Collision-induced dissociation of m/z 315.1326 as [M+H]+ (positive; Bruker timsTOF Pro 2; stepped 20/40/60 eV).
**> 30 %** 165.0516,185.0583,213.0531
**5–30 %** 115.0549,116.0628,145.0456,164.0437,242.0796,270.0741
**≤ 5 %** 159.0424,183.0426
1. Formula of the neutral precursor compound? C15H17F3N2O2
2. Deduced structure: CCNC(=O)CNC(=O)C1(c2cccc(C(F)(F)F)c2)CC1
